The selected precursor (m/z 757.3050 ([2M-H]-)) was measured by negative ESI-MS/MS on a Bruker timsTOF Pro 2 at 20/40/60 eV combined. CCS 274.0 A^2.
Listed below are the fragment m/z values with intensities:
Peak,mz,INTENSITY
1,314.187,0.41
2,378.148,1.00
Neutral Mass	379.1566
Formula	C18H25N3O4S
Precursor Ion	C36H49N6O8S2-
